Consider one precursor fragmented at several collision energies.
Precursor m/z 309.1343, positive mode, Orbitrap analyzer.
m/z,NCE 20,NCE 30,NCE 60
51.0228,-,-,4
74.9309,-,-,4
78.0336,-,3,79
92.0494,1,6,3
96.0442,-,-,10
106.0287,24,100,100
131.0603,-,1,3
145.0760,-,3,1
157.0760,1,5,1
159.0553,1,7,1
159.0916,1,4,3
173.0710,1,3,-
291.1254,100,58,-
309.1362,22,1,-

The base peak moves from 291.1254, C17H15N4O+, at the lowest energy to 106.0287, C6H4NO+, at the highest.
1. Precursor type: [M+H]+
2. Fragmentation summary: 291.1254 C17H15N4O+, 106.0287 C6H4NO+, 96.0442 C5H6NO+, 78.0336 C5H4N+
3. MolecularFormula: C17H16N4O2
4. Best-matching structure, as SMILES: n1cccc(C(=O)Nc2c(C)n(C)n(-c3ccccc3)c2=O)c1
5. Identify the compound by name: nifenazone
